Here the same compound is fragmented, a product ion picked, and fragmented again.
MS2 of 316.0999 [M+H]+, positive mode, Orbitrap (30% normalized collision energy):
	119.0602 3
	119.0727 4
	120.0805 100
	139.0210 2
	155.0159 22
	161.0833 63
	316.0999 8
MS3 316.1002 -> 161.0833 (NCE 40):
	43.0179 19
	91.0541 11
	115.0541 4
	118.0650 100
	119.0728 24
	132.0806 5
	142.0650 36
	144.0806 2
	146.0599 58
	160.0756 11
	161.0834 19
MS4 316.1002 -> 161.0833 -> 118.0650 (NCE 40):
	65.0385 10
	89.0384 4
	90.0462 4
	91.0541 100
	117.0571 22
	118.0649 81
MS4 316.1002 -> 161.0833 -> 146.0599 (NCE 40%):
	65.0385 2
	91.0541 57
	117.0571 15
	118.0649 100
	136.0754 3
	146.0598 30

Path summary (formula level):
C17H18NO3S+ -(C7H7O2S)-> C10H11NO+ -(C2H3O)-> C8H8N+
C17H18NO3S+ -(C7H7O2S)-> C10H11NO+ -(CH3)-> C9H8NO+
Molecular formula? C17H17NO3S. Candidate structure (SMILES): Cc1ccc(S(=O)(=O)CC(=O)N2CCc3ccccc32)cc1.
